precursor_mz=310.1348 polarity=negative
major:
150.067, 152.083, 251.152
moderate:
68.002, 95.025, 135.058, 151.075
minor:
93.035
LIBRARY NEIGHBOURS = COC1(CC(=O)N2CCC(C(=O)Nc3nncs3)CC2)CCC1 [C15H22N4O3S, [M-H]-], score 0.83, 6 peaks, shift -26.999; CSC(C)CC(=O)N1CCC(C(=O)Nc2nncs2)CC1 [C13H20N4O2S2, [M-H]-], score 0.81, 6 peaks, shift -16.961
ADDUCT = [M-H]-
NEUTRAL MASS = 311.1416
CANDIDATE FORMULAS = C13H21N5O2S (+1.5 ppm), C10H22FN5O3S (-2.1 ppm), C8H22ClN9S (+4.3 ppm), C15H22ClN3O2 (+6.5 ppm); 28 CHNOPSFCl formulas within 10 ppm
FORMULA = C13H21N5O2S
NAME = N1,N1-diethyl-N4-(1,3,4-thiadiazol-2-yl)piperidine-1,4-dicarboxamide
SMILES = CCN(CC)C(=O)N1CCC(C(=O)Nc2nncs2)CC1
INSTRUMENT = Bruker timsTOF Pro 2
COLLISION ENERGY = 60 eV
CCS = 179.7
